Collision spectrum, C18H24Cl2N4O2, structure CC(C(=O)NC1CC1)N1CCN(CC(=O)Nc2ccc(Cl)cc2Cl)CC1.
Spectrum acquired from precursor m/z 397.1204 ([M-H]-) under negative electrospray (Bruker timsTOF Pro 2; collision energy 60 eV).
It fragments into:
82.0395  3, 123.9960  23 = C6H3ClN-, 125.0720  2 = C6H9N2O-, 159.9728  100 = C6H4Cl2N-, 199.9671  13 = C8H4Cl2NO-
Collision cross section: 195.3
